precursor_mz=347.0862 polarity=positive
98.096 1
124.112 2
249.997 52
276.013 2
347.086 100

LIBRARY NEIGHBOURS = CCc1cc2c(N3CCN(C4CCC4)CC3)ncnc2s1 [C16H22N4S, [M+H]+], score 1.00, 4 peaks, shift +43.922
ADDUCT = [M+H]+
NEUTRAL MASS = 346.0793
FORMULA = C16H19BrN4
FRAGMENTS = 249.997 C10H9BrN3+
SMILES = Brc1ccc2ncnc(N3CCN(C4CCC4)CC3)c2c1
INSTRUMENT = Orbitrap ID-X
COLLISION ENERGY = NCE 20
